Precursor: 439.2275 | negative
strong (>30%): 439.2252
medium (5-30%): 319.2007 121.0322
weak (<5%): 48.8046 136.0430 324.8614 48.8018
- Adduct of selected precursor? [M-H]-
- Candidate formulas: C22H36N2O5S (+0.6 ppm), C25H33ClN4O (+1.1 ppm), C19H37FN2O6S (-2.0 ppm), C15H34ClFN10S (-3.0 ppm), C19H34F2N2O7 (+3.1 ppm); 54 CHNOPSFCl formulas within 5 ppm
- Composition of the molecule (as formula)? C22H36N2O5S
- Main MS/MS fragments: 121.0322 C4H9O2S-
- Product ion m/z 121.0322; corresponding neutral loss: C18H26N2O3
- Assigned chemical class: Amino acids, peptides, and analogues
- Suggested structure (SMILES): CCCCS(=O)(=O)NC(Cc1ccc(OCCCCC2CCNCC2)cc1)C(=O)O
- What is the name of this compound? tirofiban
- Which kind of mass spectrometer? Orbitrap ID-X
- Collision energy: NCE 20%
